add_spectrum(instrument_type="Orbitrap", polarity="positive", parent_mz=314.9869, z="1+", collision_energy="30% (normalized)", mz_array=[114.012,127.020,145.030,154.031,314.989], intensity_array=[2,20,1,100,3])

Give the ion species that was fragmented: [M+H]+
exact_mass_neutral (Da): 313.9796
Formula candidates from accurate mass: C11H8Cl2N4OS (+0.1 ppm), C8H11ClN2O5S2 (-0.5 ppm), C11H7ClF4O2S (+1.5 ppm); 36 CHNOPSFCl formulas within 5 ppm
Which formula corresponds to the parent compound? C11H8Cl2N4OS
Precursor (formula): C11H9Cl2N4OS+
Exercise: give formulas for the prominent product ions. 154.031 C5H6N4S+
Top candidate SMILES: Cc1nnc2sc(COc3ccc(Cl)cc3Cl)nn12
Name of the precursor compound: 2,4-dichlorophenyl (3-methyl[1,2,4]triazolo[3,4-b][1,3,4]thiadiazol-6-yl)methyl ether
